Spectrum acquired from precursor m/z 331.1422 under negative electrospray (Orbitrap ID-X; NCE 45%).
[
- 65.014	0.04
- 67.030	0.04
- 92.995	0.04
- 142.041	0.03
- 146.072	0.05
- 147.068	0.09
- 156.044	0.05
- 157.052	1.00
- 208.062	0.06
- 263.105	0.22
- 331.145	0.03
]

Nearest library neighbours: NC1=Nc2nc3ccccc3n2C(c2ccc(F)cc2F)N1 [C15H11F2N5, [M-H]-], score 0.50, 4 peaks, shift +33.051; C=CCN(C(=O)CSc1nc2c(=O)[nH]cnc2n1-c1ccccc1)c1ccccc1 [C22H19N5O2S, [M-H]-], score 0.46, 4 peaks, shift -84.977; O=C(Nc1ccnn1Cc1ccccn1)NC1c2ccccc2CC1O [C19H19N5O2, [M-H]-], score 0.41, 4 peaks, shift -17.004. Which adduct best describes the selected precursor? [M-H]-. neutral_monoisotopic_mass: 332.1498. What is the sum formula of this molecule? C17H16N8. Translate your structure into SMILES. N(c1ccc2nc[nH]c2c1)c1nccc(Nc2cc(C3CC3)[nH]n2)n1.
